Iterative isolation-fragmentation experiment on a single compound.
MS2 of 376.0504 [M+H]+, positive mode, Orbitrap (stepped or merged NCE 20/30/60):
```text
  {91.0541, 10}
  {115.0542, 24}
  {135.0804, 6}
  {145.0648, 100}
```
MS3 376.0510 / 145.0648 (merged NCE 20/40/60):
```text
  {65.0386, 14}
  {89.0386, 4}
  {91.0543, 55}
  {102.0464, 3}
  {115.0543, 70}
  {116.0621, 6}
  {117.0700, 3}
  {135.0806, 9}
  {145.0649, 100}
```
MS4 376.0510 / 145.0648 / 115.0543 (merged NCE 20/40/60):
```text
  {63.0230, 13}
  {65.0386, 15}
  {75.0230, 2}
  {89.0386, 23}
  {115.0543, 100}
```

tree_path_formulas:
C19H16Cl2NO3+, minus C9H7Cl2NO2 gives C10H9O+, minus CH2O gives C9H7+
1. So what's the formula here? C19H15Cl2NO3
2. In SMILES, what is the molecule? O=C(CC1(O)C(=O)Nc2c(Cl)ccc(Cl)c21)c1ccc(C2CC2)cc1
